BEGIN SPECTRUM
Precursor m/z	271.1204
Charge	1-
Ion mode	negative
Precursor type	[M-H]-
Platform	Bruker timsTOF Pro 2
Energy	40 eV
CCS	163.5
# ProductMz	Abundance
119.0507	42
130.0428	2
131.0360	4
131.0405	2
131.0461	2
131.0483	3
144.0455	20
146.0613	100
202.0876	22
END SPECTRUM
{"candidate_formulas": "C14H16N4O2 (+1.3 ppm), C14H24OS2 (+3.0 ppm), C11H20ClF3N2 (+3.5 ppm), C6H21ClN8S (-8.0 ppm); 21 CHNOPSFCl formulas within 10 ppm", "formula": "C14H16N4O2", "groups": "amide; phenol; benzene ring", "smiles": "O=C(CCn1ccnn1)N1CCc2ccc(O)cc2C1", "name": "1-(7-hydroxy-1,2,3,4-tetrahydroisoquinolin-2-yl)-3-(1H-1,2,3-triazol-1-yl)propan-1-one"}
